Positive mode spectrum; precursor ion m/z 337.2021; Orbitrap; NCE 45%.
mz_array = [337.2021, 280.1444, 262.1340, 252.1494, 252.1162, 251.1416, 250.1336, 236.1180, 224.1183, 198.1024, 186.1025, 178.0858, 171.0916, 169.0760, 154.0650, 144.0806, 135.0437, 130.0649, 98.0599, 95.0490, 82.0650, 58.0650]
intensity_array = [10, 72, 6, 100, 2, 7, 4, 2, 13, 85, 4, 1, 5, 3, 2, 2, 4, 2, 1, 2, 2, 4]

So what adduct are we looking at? [M+H]+. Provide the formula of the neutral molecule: C20H24N4O. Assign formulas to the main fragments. 280.1444 C17H18N3O+, 252.1494 C16H18N3+, 198.1024 C12H12N3+. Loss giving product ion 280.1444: C3H7N. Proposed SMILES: Cc1ccccc1-c1ccc(N2CCC(C(=O)NC3CC3)CC2)nn1.
